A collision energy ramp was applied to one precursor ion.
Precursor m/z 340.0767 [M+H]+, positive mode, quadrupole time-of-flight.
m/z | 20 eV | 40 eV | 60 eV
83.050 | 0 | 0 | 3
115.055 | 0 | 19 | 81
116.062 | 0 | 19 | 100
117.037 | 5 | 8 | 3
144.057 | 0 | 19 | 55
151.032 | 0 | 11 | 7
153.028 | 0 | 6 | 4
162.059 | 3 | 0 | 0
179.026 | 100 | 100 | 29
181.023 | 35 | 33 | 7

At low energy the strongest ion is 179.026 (C10H8ClO+), but at high energy 116.062 (C9H8+) outgrows it.
- Assign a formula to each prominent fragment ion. 179.026 C10H8ClO+, 151.032 C9H8Cl+, 116.062 C9H8+, 115.055 C9H7+
- Give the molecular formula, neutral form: C16H18ClNO3S
- Predicted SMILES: CC(NC(=O)C1(O)CCSCC1)c1cc2cc(Cl)ccc2o1
